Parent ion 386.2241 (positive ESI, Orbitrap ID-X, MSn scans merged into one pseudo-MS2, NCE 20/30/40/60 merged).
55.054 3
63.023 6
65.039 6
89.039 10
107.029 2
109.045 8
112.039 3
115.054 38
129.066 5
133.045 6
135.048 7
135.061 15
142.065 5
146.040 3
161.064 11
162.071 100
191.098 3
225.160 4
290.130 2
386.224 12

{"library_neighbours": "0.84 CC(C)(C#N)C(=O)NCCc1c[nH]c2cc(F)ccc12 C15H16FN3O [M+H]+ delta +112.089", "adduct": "[M+H]+", "formula": "C22H28FN3O2", "diagnostic_ions": "109.045 = fluorobenzyl", "class": "Organoheterocyclic compounds > Indoles and derivatives > Indoles", "smiles": "C(=O)(NC1CCCCCC1)C1CC(=O)N(CCc2c[nH]c3ccc(F)cc23)C1"}
